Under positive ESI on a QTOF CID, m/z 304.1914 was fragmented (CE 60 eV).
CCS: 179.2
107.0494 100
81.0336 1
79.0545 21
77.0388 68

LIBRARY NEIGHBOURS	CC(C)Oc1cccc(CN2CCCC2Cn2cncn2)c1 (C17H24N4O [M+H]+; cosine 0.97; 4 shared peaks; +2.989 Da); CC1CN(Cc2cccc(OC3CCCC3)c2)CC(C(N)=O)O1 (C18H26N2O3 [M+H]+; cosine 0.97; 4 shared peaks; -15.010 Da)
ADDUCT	[M+H]+
NEUTRAL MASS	303.1834
CANDIDATE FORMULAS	C18H25NO3 (+2.2 ppm), C11H22FN7O2 (+7.3 ppm), C15H29NO3S (-8.9 ppm); 12 CHNOPSFCl formulas within 10 ppm
FORMULA	C18H25NO3
PRECURSOR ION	C18H26NO3+
FRAGMENTS	107.0494 C7H7O+; 79.0545 C6H7+; 77.0388 C6H5+
DIAGNOSTIC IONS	77.0388 = phenyl
GROUPS	carboxylic acid, tertiary amine, benzene ring, piperidine
SMILES	O=C(O)C1CCCCN1Cc1cccc(OC2CCCC2)c1
NAME	1-{[3-(cyclopentyloxy)phenyl]methyl}piperidine-2-carboxylic acid
